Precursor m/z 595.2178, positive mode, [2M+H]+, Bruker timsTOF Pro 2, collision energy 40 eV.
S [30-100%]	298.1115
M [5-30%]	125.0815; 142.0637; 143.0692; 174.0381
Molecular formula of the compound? C15H15N5S. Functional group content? thioether; benzene ring; pyridine. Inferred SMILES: Nc1nnc(SCc2cnc3ccccc3c2)n1C1CC1. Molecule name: 4-cyclopropyl-5-{[(quinolin-3-yl)methyl]sulfanyl}-4H-1,2,4-triazol-3-amine.
